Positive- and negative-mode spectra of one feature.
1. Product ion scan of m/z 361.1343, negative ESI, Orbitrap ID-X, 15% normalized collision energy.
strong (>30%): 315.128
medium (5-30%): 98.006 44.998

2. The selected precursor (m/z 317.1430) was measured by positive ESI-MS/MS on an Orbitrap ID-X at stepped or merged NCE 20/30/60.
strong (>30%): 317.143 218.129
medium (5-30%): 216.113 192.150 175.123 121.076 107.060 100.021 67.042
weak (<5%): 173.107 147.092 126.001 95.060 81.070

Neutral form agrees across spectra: 316.1361 from 361.1343 as [M+HCOO]-, 316.1357 from 317.1430 as [M+H]+.
Q: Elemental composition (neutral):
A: C16H20N4OS
Q: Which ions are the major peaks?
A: from the [M+HCOO]- precursor, 315.128 C16H19N4OS-; 98.006 C4H4NS-
Q: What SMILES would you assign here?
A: O=C(NCC1CCN(c2ccccn2)CC1)Nc1cccs1
